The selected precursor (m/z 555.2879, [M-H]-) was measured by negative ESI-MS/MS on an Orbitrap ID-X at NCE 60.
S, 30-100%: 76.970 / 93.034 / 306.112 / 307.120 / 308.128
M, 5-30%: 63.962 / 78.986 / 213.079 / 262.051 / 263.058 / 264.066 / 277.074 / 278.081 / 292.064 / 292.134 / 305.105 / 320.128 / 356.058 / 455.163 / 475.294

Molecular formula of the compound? C31H44N2O5S
Can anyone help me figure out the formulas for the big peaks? 308.128 C19H18NO3-, 307.120 C19H17NO3-, 306.112 C19H16NO3-, 93.034 C6H5O-, 76.970 CHO2S-
How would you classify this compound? Organooxygen compounds / Carbonyl compounds
Functional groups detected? ketone, tertiary amine, aniline nitrogen, sulfonamide, benzene ring, furan
Proposed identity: Dronedarone
Structural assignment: CCCCc1oc2ccc(NS(C)(=O)=O)cc2c1C(=O)c1ccc(OCCCN(CCCC)CCCC)cc1
